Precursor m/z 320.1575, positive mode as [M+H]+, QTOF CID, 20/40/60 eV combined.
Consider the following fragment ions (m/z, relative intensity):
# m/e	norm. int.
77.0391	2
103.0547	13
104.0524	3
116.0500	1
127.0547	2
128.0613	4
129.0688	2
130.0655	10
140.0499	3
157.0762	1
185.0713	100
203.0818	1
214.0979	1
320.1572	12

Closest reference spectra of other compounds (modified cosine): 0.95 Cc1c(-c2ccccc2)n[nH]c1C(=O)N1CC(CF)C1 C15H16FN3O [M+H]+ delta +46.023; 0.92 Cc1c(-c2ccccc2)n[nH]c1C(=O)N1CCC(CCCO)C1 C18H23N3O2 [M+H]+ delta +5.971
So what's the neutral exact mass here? 319.1496
Possible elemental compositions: C19H23ClFN (-0.3 ppm), C12H25N5OS2 (+0.5 ppm), C17H19F2N3O (+1.9 ppm), C9H18FN9O3 (-4.5 ppm), C10H16F3N9 (+6.7 ppm); 29 CHNOPSFCl formulas within 10 ppm
Best-fit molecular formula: C17H19F2N3O
Is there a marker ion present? 77.0391 = phenyl
What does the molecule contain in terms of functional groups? amide, benzene ring, piperidine, pyrazole
Inferred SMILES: Cc1c(-c2ccccc2)n[nH]c1C(=O)N1CCC(F)(F)C(C)C1
